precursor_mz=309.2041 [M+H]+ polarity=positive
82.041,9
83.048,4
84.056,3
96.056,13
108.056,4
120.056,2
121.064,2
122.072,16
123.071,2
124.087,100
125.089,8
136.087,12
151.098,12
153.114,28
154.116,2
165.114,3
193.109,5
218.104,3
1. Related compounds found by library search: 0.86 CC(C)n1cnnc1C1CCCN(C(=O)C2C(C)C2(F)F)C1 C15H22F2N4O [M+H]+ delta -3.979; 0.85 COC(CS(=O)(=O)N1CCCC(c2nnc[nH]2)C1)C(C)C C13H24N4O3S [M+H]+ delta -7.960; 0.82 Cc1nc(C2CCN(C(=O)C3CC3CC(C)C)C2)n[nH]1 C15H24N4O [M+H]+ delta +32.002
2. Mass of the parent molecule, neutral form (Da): 308.1961
3. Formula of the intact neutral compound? C14H24N6O2
4. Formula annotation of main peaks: 153.114 C7H13N4+; 124.087 C6H10N3+; 122.072 C6H8N3+
5. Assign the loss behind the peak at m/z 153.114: C7H12N2O2
6. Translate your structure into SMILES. CNC(=O)NCC(=O)N1CCCC(c2nncn2C(C)C)C1
7. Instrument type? Bruker timsTOF Pro 2
8. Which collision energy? 60 eV
9. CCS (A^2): 168.3
